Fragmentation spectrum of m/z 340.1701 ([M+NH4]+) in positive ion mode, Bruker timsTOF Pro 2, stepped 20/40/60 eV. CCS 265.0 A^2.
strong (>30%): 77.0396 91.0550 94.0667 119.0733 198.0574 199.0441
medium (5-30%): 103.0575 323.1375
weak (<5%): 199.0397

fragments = 199.0441 C9H11O3S+; 198.0574 C9H12NO2S+; 94.0667 C6H8N+; 91.0550 C7H7+; 77.0396 C6H5+
formula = C16H22N2O3S
smiles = C(COC)c1ccc(S(=O)(=O)N(C)C(C)(C#N)C2CC2)cc1
name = N-(1-cyano-1-cyclopropylethyl)-4-(2-methoxyethyl)-N-methylbenzene-1-sulfonamide
